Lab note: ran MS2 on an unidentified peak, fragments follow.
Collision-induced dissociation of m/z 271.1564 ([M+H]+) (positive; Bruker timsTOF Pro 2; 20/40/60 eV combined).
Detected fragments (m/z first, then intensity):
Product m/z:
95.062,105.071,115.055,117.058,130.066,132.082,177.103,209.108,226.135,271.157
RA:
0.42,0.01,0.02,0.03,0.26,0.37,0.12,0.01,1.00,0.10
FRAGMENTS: 226.135 C14H16N3+; 132.082 C9H10N+; 95.062 C5H7N2+
FORMULA: C15H18N4O
RDBE: 9
GROUPS: amide; tertiary amine; benzene ring; pyrazole
SMILES: Cc1c[nH]nc1CN1Cc2ccccc2CC1C(N)=O
